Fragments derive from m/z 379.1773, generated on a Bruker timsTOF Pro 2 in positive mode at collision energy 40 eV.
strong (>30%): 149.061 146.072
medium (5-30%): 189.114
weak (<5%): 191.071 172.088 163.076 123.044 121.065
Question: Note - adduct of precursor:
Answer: [M+H]+
Question: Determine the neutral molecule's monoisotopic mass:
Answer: 378.1692
Question: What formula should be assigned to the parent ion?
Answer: C21H23N4O3+
Question: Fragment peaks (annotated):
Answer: 189.114 C10H13N4+; 172.088 C10H10N3+; 163.076 C10H11O2+; 149.061 C9H9O2+; 146.072 C8H8N3+
Question: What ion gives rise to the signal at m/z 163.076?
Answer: C10H11O2+
Question: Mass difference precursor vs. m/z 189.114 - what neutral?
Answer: C11H10O3
Question: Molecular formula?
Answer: C21H22N4O3
Question: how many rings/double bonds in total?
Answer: 13
Question: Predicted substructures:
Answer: amide; aniline nitrogen; nitrile; benzene ring; pyridine; piperazine
Question: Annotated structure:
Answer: N#Cc1ccnc(N2CCN(C(=O)CCc3ccc4c(c3)OCCO4)CC2)c1
Question: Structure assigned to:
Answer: 2-{4-[3-(2,3-dihydro-1,4-benzodioxin-6-yl)propanoyl]piperazin-1-yl}pyridine-4-carbonitrile
